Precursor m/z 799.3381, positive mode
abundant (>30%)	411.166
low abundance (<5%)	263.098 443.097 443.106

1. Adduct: [2M+Na]+
2. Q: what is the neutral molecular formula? C19H24N4O5
3. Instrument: Bruker timsTOF Pro 2
4. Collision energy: 40 eV
5. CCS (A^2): 265.7
